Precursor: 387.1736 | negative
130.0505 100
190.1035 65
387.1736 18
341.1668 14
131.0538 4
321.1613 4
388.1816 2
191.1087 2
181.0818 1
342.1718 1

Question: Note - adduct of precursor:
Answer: [M+HCOO]-
Question: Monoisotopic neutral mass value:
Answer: 342.1755
Question: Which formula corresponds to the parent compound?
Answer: C17H24F2N2O3
Question: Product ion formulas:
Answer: 341.1668 C17H23F2N2O3-, 321.1613 C17H22FN2O3-, 190.1035 C12H13FN-, 130.0505 C5H8NO3-
Question: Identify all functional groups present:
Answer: alcohol, methoxy, urea, benzene ring, aryl fluoride
Question: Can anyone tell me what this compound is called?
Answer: 1-{[1-(2,4-difluorophenyl)cyclopentyl]methyl}-3-[(2R)-2-hydroxy-3-methoxypropyl]urea
Question: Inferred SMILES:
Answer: COCC(O)CNC(=O)NCC1(c2ccc(F)cc2F)CCCC1
Question: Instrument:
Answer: Bruker timsTOF Pro 2
Question: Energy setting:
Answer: stepped 20/40/60 eV
Question: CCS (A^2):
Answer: 186.1
